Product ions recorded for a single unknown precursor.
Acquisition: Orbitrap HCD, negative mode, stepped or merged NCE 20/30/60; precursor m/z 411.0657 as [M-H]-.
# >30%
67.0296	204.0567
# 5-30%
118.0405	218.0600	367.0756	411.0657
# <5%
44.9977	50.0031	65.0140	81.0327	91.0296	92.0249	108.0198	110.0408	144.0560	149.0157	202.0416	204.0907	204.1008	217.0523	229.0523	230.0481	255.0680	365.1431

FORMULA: C20H14ClFN4O3
GROUPS: carboxylic acid, amide, benzene ring, pyrazole, aryl fluoride, aryl chloride
SMILES: O=C(O)C1=CC(c2ccc(Cl)cc2)n2ncc(C(=O)Nc3ccc(F)cc3)c2N1
NAME: 7-(4-CHLOROPHENYL)-3-[(4-FLUOROPHENYL)CARBAMOYL]-4H,7H-PYRAZOLO[1,5-A]PYRIMIDINE-5-CARBOXYLIC ACID
